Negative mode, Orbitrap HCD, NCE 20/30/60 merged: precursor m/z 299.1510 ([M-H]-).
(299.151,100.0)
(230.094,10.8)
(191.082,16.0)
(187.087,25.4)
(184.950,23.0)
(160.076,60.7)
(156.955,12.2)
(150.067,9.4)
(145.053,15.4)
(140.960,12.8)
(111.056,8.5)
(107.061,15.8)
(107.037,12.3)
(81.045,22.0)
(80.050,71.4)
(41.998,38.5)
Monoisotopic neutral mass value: 300.1586. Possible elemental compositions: C16H20N4O2 (-1.2 ppm), C11H21ClN8 (+1.7 ppm), C9H20N10S (-3.4 ppm), C13H26F2O3S (+4.0 ppm), C11H23F3N4S (-4.3 ppm); 15 CHNOPSFCl formulas within 5 ppm. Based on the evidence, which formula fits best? C16H20N4O2. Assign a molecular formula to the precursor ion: C16H19N4O2-. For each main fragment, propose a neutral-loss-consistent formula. 160.076 C10H10NO-, 80.050 C5H6N-, 41.998 CNO-. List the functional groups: amide; methoxy; aniline nitrogen; benzene ring; piperazine; pyrazole. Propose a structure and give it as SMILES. COc1cccc(N2CCN(C(=O)c3[nH]ncc3C)CC2)c1.
